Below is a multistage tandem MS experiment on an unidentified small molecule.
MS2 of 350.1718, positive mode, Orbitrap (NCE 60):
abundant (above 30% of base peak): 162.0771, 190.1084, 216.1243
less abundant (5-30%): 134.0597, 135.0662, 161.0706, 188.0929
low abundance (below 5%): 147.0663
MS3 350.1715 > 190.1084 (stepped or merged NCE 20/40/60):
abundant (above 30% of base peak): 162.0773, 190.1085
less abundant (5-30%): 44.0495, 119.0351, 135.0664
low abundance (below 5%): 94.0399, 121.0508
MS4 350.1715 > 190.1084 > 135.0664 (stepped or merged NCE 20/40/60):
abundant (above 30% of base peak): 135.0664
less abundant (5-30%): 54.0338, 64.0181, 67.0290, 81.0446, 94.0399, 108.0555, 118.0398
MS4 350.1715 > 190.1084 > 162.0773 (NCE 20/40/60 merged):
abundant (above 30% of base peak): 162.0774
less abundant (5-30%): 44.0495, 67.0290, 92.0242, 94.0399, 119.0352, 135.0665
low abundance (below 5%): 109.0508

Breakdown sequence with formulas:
C18H20N7O+ -(C9H8N2O)-> C9H12N5+ -(C3H5N)-> C6H7N4+
C18H20N7O+ -(C9H8N2O)-> C9H12N5+ -(C2H4)-> C7H8N5+
{"adduct": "[M+H]+", "formula": "C18H19N7O", "smiles": "c12ncn(CC)c1ncnc2N1CCN(c2nc3ccccc3o2)CC1"}
